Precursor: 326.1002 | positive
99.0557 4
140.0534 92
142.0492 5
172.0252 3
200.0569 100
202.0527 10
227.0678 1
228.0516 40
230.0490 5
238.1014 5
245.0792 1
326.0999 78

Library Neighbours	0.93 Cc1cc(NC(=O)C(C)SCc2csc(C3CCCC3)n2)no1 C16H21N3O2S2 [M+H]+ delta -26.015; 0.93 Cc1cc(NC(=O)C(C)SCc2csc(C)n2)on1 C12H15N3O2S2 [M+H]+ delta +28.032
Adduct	[M+H]+
Formula	C14H19N3O2S2
Smiles	Cc1cc(NC(=O)C(C)SCc2csc(C(C)C)n2)on1
Instrument	Bruker timsTOF Pro 2
Collision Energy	20 eV
Ccs	171.5
